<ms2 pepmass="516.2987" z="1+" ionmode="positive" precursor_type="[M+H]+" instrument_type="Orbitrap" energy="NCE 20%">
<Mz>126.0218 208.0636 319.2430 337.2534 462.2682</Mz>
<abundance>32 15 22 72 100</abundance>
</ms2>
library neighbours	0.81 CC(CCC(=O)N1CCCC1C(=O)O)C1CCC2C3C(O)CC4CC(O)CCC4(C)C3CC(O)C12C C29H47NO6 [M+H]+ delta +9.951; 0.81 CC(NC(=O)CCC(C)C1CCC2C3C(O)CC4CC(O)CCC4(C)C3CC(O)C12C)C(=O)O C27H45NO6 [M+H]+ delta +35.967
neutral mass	515.2917
formula	C26H45NO7S
fragments	462.2682 C26H40NO4S+; 337.2534 C24H33O+; 208.0636 C7H14NO4S+; 126.0218 C2H8NO3S+
class	Lipids and lipid-like molecules / Steroids and steroid derivatives
smiles	CC(CCC(=O)NCCS(=O)(=O)O)C1CCC2C3C(O)CC4CC(O)CCC4(C)C3CC(O)C12C
main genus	Homo
